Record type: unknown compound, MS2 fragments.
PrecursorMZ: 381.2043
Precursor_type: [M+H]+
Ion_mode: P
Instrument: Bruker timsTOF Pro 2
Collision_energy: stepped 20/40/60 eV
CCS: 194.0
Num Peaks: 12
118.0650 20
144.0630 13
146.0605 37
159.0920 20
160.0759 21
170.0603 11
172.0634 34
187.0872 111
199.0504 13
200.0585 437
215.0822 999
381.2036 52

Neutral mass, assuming [M+H]+: 381.2043 - 1.0073 = 380.1970 Da.
Formula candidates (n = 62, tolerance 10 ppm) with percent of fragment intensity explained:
C17H25FN6O3 -0.5 ppm, 99%
C18H29N4O3P -1.9 ppm, 99%
C11H26FN10O2P +2.2 ppm, 100%
C20H24N6O2 +2.5 ppm, 100%
C15H25ClN10 +4.7 ppm, 100%
Same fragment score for C20H24N6O2 and C15H25ClN10; reported formula C20H24N6O2 (error +2.5 ppm, RDBE 12).
MS2 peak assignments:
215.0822 C12H11N2O2+, loss of C8H14N4
187.0872 C11H11N2O+, loss of C9H14N4O
Identified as COc1ccccc1-c1nn(C)cc1C(=O)N1CCC(Cn2cncn2)CC1 (molecular formula C20H24N6O2).
